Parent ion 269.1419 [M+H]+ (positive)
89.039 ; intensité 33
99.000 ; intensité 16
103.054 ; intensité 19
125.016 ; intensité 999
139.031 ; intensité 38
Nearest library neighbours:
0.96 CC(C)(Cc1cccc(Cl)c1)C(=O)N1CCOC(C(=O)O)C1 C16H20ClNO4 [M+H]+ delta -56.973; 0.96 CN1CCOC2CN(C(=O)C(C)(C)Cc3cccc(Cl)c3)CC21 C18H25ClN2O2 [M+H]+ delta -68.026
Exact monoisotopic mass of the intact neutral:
268.1342
Molecular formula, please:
C14H21ClN2O
Q: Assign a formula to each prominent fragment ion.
139.031 C8H8Cl+, 125.016 C7H6Cl+, 89.039 C7H5+
Is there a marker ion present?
125.016 = chlorobenzyl
Structure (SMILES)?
CC(N)C(=O)N(C)C(c1ccccc1Cl)C(C)C
Instrument:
Bruker timsTOF Pro 2
Energy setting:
40 eV
CCS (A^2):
158.9
